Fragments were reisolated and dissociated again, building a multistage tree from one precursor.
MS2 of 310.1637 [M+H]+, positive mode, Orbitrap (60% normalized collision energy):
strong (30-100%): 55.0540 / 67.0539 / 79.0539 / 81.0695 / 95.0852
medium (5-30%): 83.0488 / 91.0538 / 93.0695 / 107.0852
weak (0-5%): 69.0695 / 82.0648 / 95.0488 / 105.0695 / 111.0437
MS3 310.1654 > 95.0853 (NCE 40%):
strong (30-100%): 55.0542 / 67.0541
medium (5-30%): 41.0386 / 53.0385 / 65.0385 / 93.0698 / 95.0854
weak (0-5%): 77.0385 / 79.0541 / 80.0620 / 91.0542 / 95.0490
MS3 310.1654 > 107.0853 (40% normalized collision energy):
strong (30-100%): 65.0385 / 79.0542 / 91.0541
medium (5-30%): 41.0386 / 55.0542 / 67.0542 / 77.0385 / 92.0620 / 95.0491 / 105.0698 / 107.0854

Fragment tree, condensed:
C16H24NO5+ -(C9H13NO5)-> C7H11+
C16H24NO5+ -(C8H13NO5)-> C8H11+
What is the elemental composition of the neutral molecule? C16H23NO5. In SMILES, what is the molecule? O=C(N1CC2COCC2(C(=O)O)C1)C1(C2CC2)CCOCC1.
